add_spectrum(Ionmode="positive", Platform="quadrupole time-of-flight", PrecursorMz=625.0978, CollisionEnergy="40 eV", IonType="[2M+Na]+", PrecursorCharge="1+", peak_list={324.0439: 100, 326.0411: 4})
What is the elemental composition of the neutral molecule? C13H16ClNO3S. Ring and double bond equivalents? 6.
